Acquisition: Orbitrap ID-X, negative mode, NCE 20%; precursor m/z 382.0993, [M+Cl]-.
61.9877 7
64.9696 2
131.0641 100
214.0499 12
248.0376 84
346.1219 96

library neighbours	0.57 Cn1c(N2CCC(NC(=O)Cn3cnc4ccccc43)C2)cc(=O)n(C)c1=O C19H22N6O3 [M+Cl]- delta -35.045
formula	C17H21N3O3S
neutral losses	ClH (hydrogen chloride) to 346.1219
smiles	CCN=C1SC(CC(=O)Nc2ccc(C(C)=O)cc2)C(=O)N1CC
